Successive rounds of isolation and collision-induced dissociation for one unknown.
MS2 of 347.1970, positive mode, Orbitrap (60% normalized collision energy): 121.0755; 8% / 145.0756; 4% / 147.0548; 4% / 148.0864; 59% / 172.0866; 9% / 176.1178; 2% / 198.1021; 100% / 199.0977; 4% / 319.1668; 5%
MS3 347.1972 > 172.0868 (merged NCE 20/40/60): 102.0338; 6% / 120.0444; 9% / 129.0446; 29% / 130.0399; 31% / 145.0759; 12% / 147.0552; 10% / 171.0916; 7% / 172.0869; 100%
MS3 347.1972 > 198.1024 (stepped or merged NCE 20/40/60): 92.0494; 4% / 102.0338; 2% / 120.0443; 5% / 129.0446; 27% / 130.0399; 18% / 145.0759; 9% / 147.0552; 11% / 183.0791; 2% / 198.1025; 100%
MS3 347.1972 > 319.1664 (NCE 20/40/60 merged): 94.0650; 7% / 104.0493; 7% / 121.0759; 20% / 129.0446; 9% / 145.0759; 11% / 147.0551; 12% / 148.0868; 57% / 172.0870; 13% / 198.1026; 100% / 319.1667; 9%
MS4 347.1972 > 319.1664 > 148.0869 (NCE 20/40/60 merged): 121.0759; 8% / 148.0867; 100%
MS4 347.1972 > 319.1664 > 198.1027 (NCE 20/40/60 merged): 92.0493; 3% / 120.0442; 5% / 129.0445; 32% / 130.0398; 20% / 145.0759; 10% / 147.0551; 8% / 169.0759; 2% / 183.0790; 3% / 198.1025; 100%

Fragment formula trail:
C20H23N6+ -(C10H13N3)-> C10H10N3+
C20H23N6+ -(C8H11N3)-> C12H12N3+
C20H23N6+ -(C2H4)-> C18H19N6+ -(C10H9N3)-> C8H10N3+
C20H23N6+ -(C2H4)-> C18H19N6+ -(C6H7N3)-> C12H12N3+
adduct: [M+H]+
formula: C20H22N6
smiles: c1ccc2nc(N3CCN(c4cc(C5CCC5)ncn4)CC3)cnc2c1
